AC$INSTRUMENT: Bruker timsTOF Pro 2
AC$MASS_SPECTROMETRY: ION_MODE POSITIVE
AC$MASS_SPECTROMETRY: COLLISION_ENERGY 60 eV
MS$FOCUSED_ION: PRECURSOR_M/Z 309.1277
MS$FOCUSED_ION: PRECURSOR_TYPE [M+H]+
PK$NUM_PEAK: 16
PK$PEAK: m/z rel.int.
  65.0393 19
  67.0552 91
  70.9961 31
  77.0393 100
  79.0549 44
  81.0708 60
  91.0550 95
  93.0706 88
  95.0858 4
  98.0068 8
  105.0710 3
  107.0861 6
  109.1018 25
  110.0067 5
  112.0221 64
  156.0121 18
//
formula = C15H20N2O3S
smiles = O=C(NCc1nc(CC(=O)O)cs1)C1CC2CC2CC1C
